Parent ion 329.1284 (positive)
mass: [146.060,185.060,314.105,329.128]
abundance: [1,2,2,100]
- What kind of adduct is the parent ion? [M+H]+
- Candidate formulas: C21H16N2O2 (-0.2 ppm), C14H16N8S (-2.3 ppm), C9H19F2N6O3P (-4.0 ppm); 30 CHNOPSFCl formulas within 5 ppm
- Formula: C21H16N2O2
- Predicted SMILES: c12cccc(NC(=O)c3cc4ccccc4cc3OC)c1cccn2
- Which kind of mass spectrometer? Orbitrap ID-X
- Energy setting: NCE 20
